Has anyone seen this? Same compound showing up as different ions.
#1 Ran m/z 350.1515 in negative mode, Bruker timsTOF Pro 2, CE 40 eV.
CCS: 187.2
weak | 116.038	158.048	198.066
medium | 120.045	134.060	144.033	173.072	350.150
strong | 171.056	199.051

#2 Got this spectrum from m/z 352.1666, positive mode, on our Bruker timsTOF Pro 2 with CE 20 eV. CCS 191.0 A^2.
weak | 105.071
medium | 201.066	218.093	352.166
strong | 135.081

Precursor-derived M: 351.1588 from 350.1515 as [M-H]-; 351.1593 from 352.1666 as [M+H]+.
FORMULA: C20H21N3O3
FRAGMENTS: from the [M+H]+ precursor, 218.093 C11H12N3O2+; 201.066 C11H9N2O2+; 135.081 C9H11O+
SMILES: COc1ccc(C(C)NC(=O)CCc2nc3ccccc3c(=O)[nH]2)cc1
